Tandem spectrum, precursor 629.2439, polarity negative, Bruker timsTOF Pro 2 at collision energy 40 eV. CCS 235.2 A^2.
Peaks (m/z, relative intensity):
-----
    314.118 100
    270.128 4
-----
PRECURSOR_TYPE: [2M-H]-
Mass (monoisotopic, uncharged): 315.1253
Formula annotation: C13H21N3O4S
Annotate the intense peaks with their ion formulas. 270.128 C12H20N3O2S-
Top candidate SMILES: CC(C)Cn1cnc(S(=O)(=O)N2CCC(C(=O)O)CC2)c1
State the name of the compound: 1-{[1-(2-methylpropyl)-1H-imidazol-4-yl]sulfonyl}piperidine-4-carboxylic acid
